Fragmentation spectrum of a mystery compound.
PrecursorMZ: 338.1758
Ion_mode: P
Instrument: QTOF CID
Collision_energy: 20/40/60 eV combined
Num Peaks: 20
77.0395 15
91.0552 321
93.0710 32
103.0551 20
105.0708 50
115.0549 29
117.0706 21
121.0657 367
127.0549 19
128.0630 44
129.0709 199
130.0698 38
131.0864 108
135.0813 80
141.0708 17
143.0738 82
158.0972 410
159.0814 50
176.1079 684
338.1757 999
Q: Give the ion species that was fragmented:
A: [M+H]+
Q: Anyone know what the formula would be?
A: C21H23NO3
Q: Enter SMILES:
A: c1cccc2c1COC21CCN(C(=O)CCc2ccccc2OC)C1
Q: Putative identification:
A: 3-(2-methoxyphenyl)-1-{3H-spiro[2-benzofuran-1,3'-pyrrolidin]-1'-yl}propan-1-one
